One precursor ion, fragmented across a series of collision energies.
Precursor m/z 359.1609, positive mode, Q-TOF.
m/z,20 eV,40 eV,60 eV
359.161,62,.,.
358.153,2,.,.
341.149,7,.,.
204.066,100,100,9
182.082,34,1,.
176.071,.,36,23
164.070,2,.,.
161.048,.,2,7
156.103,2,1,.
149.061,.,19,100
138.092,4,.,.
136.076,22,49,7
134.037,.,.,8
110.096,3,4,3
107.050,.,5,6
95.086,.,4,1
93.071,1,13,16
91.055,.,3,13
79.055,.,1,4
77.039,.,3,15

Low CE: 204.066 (C11H10NO3+) most intense. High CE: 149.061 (C9H9O2+) most intense.
1. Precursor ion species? [M+H]+
2. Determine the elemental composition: C19H22N2O5
3. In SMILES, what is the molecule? COc1cc2cc(C(=O)N3CCC4(C(=O)O)CCCC34)[nH]c2cc1OC
